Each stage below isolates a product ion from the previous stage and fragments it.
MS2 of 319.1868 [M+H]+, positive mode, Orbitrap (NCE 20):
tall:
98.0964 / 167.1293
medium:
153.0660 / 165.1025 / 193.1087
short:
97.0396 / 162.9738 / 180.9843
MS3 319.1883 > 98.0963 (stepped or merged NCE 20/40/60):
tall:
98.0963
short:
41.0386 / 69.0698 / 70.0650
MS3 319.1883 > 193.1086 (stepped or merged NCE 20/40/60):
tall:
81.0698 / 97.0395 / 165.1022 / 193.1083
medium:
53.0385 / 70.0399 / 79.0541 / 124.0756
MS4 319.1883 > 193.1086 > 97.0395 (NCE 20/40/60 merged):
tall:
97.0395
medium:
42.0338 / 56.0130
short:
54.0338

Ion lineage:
C15H23N6O2+ -(C9H11N5O2)-> C6H12N+
C15H23N6O2+ -(C6H10N2O)-> C9H13N4O+ -(C5H8N2)-> C4H5N2O+
Best-fit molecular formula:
C15H22N6O2
Deduced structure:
CC(C)c1cc(NC(=O)N2CCC(Cn3ccnn3)CC2)no1
